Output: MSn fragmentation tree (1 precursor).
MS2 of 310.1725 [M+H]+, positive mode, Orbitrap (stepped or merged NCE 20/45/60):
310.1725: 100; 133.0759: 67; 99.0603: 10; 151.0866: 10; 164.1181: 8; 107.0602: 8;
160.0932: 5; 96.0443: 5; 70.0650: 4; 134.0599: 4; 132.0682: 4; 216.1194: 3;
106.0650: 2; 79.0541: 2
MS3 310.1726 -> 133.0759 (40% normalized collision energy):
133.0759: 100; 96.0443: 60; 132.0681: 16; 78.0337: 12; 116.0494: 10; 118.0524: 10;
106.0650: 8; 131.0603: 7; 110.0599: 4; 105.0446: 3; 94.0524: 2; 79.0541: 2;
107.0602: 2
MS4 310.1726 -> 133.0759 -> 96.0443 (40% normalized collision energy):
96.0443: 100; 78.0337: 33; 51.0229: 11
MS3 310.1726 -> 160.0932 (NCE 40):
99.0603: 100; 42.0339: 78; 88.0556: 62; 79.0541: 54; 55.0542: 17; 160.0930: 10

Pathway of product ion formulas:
C16H22F2N3O+ -(C8H13F2NO)-> C8H9N2+
C16H22F2N3O+ -(C8H10N2O)-> C8H12F2N+
{"formula": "C16H21F2N3O", "smiles": "n1ccccc1N1CC(N(C)C(=O)C2CCC(F)(F)CC2)C1"}
